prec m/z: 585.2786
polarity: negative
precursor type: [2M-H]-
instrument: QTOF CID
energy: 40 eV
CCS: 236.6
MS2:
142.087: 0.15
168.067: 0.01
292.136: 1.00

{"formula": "C16H20FNO3", "groups": "carboxylic acid, amide, benzene ring, aryl fluoride", "smiles": "Cc1ccc(F)c(CC(=O)NC2CCC(C(=O)O)CC2)c1"}
